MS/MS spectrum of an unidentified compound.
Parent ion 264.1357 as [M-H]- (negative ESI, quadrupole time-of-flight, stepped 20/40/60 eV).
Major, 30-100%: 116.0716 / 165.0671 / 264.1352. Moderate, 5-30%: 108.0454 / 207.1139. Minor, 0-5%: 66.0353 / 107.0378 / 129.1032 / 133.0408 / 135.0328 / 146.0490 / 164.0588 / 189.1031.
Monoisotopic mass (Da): 265.1426
What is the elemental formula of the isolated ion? C13H18N3O3-
Fragment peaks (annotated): 207.1139 C11H15N2O2-, 165.0671 C8H9N2O2-, 108.0454 C6H6NO-
Give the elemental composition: C13H19N3O3
Substructures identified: amide; pyridine
Please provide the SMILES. CCCN(CC(=O)NC)C(=O)c1ccc(C)[nH]c1=O
